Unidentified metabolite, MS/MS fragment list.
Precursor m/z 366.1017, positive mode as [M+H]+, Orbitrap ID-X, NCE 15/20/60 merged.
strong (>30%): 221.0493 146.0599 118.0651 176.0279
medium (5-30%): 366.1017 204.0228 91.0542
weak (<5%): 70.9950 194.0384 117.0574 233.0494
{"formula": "C18H15N5O2S", "smiles": "c1(-c2nc(CC(=O)NCc3ccc4c(c3)CC(=O)N4)cs2)ncccn1"}
